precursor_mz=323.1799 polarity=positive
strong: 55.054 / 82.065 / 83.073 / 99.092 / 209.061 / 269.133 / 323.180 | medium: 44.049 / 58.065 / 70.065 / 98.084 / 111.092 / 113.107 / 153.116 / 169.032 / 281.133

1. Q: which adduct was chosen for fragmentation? [M+H]+
2. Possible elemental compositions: C15H31O3PS (-1.6 ppm), C17H26N2O2S (+3.5 ppm), C9H22F4N6O2 (-4.4 ppm); 15 CHNOPSFCl formulas within 5 ppm
3. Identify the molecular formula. C17H26N2O2S
4. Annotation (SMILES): C1CCC1N1CCCN(S(=O)(=O)c2ccc(C)c(C)c2)CC1
5. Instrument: Orbitrap ID-X
6. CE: NCE 45
